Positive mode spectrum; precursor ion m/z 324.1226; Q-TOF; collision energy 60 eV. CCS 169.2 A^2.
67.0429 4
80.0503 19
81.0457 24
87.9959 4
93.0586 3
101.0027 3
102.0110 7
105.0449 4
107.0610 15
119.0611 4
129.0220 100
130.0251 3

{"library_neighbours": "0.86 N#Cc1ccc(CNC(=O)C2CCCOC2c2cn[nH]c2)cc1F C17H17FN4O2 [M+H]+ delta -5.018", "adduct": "[M+H]+", "neutral_mass": "323.1149", "formula": "C14H18ClN5O2", "smiles": "Cn1cc(Cl)c(CNC(=O)C2CCCOC2c2cn[nH]c2)n1"}
